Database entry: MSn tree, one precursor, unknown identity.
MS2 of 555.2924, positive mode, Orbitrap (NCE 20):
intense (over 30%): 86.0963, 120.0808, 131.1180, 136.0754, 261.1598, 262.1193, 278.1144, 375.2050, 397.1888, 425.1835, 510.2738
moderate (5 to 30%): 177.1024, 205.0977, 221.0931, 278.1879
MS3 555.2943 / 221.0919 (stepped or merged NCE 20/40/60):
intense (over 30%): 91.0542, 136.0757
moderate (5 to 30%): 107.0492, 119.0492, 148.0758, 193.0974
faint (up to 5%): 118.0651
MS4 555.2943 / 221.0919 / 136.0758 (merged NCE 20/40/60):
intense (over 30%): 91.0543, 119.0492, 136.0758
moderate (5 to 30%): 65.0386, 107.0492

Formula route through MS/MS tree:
C28H39N6O6+, minus C17H26N4O3 gives C11H13N2O3+, minus C3H3NO2 gives C8H10NO+
Q: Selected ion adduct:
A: [M+H]+
Q: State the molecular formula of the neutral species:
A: C28H38N6O6
Q: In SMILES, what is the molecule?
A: CC(C)CC(NC(=O)C(Cc1ccccc1)NC(=O)CNC(=O)CNC(=O)C(N)Cc1ccc(O)cc1)C(N)=O
Q: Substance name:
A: Leu-Enkephalin amide
